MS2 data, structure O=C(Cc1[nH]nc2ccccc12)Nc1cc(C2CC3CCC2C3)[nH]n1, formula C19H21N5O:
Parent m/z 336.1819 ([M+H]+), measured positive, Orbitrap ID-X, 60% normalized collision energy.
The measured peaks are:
178.1339[100] C10H16N3+ | 131.0601[98] C8H7N2+ | 95.0852[32] C7H11+ | 84.0553[20] C3H6N3+ | 104.0491[5] | 67.0539[5] C5H7+ | 159.0551[4] C9H7N2O+ | 95.0488[2]
